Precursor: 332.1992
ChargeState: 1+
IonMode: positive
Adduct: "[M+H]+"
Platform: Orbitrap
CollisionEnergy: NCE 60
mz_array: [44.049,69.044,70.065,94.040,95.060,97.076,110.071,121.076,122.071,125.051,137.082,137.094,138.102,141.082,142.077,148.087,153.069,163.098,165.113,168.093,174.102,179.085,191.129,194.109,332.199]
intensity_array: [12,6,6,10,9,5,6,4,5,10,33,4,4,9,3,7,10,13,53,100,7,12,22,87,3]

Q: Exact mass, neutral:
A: 331.1921
Q: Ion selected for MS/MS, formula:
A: C16H23FN7+
Q: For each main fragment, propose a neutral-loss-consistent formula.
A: 194.109 C10H13FN3+; 168.093 C8H11FN3+; 165.113 C8H13N4+
Q: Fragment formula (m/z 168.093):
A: C8H11FN3+
Q: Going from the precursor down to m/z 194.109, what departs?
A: C6H10N4
Q: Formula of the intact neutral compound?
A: C16H22FN7
Q: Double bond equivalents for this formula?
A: 9
Q: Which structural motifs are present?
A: piperazine; pyrimidine; aryl fluoride
Q: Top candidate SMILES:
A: CCNc1nccc(N2CCN(c3ncnc(CC)c3F)CC2)n1
